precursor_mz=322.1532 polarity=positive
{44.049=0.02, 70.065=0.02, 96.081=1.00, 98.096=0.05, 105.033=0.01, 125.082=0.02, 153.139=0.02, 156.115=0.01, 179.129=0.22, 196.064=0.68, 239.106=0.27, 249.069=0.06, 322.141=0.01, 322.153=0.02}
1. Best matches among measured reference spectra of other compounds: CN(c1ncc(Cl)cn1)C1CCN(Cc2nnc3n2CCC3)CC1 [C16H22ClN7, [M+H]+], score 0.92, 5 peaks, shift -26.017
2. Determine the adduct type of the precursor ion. [M+H]+
3. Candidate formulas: C8H21F2N5O6 (-0.2 ppm), C12H16FN9O (-0.8 ppm), C14H19F4N3O (-1.6 ppm), C17H18F3N3 (+2.0 ppm), C14H20ClN7 (-3.0 ppm); 15 CHNOPSFCl formulas within 5 ppm
4. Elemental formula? C14H20ClN7
5. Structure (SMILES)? C1(N(C)c2ncc(Cl)cn2)CCN(Cc2ncnn2C)CC1
6. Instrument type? Orbitrap ID-X
7. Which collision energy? 30% (normalized)
